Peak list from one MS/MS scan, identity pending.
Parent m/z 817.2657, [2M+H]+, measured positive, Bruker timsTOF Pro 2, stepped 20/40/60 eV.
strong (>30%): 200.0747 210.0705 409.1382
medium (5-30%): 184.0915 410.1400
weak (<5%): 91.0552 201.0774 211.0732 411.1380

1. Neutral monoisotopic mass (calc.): 408.1290
2. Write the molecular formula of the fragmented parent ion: C36H49N8O6S4+
3. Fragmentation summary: 210.0705 C9H12N3OS+; 184.0915 C8H14N3S+
4. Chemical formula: C18H24N4O3S2
5. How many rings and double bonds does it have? 9
6. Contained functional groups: sulfone, urea, benzene ring
7. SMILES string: O=C(NCCS(=O)(=O)Cc1ccccc1)Nc1nnc(C2CCCCC2)s1
8. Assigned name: 3-(5-cyclohexyl-1,3,4-thiadiazol-2-yl)-1-(2-phenylmethanesulfonylethyl)urea
